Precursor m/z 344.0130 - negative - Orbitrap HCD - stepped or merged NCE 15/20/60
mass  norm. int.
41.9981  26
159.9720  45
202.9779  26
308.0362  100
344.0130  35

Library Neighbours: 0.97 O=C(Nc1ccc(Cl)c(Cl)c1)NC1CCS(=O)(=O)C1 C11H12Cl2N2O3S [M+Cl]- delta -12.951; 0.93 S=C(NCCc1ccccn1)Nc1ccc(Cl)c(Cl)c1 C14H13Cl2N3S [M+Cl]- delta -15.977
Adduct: [M+Cl]-
Candidate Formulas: C14H13Cl2N3O (+0.1 ppm), C7H17FNO7PS (-3.7 ppm), C11H17FNO2PS2 (+4.4 ppm); 37 CHNOPSFCl formulas within 5 ppm
Formula: C14H13Cl2N3O
Diagnostic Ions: 41.9981 = cyanate
Smiles: O=C(NCCc1ccncc1)Nc1ccc(Cl)c(Cl)c1
Name: N-(3,4-dichlorophenyl)-N'-[2-(4-pyridinyl)ethyl]urea
